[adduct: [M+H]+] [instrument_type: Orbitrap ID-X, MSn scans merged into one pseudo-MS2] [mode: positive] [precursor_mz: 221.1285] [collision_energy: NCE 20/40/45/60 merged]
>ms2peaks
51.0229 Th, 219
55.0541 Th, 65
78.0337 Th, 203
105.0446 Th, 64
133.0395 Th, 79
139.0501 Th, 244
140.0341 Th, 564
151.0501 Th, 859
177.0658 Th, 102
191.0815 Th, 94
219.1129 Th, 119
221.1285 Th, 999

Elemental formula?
C12H16N2O2
Putative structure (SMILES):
CC1CCN(c2ccc(C(=O)O)cn2)CC1
